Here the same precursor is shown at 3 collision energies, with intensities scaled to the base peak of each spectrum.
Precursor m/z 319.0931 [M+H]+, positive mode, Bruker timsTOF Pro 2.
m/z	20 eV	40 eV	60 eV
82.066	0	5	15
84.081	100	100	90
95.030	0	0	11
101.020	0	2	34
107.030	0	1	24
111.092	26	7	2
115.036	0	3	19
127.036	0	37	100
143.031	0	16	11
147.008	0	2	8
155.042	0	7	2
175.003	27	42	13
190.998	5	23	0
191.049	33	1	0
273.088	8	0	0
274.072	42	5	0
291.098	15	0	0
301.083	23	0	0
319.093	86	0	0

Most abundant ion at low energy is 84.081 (C5H10N+); at high energy it is 127.036 (C7H5F2+).
Fragments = 301.083 C13H15F2N2O2S+, 291.098 C12H17F2N2O2S+, 274.072 C12H14F2NO2S+, 191.049 C6H11N2O3S+, 190.998 C7H5F2O2S+, 175.003 C7H5F2OS+, 127.036 C7H5F2+, 115.036 C6H5F2+
Formula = C13H16F2N2O3S
Smiles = Cc1cc(F)c(S(=O)(=O)NC2CCCCNC2=O)cc1F
